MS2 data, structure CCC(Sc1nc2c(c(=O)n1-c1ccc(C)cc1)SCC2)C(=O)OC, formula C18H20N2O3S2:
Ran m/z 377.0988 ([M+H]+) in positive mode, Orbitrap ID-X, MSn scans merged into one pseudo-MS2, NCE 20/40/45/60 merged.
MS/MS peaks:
LARGE (over 30%): 100.0215	117.0573	118.0651	128.0164	161.0294	168.0478	169.9729 [C6H4NOS2+]	243.0586 [C13H11N2OS+]	277.0464 [C13H13N2OS2+]	377.0983 [C18H21N2O3S2+]. MEDIUM (5 to 30%): 141.9780	345.0723 [C17H17N2O2S2+].
